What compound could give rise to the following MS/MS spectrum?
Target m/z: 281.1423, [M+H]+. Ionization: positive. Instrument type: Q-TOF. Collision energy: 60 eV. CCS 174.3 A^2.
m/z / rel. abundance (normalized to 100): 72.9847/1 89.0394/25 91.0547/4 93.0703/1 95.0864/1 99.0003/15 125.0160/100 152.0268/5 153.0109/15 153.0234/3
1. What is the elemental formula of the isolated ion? C15H22ClN2O+
2. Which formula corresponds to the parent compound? C15H21ClN2O
3. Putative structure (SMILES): Cc1cc(Cl)cc(C(=O)NC(CN)C2CCCC2)c1
